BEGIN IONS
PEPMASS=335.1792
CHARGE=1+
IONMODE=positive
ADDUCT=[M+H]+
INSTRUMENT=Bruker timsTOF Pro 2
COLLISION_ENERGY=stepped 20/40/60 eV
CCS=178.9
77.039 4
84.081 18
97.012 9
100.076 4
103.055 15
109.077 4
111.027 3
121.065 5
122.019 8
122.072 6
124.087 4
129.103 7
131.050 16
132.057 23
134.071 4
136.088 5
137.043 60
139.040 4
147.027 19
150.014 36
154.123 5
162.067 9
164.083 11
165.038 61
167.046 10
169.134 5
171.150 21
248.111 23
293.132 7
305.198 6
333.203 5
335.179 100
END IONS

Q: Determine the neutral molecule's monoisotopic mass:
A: 334.1715
Q: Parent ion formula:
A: C18H27N2O2S+
Q: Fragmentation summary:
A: 248.111 C14H18NOS+; 171.150 C9H19N2O+; 165.038 C9H9OS+; 150.014 C8H6OS+; 147.027 C9H7S+; 137.043 C8H9S+; 132.057 C9H8O+; 84.081 C5H10N+
Q: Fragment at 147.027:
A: C9H7S+
Q: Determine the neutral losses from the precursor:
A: C4H9NO (morpholine) to 248.111
Q: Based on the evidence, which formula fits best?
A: C18H26N2O2S
Q: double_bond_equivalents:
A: 7
Q: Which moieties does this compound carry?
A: amide; tertiary amine; morpholine; pyrrolidine; thiophene
Q: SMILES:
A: Cc1ccc(C2CC2C(=O)N2CC(C)C(N3CCOCC3)C2)s1
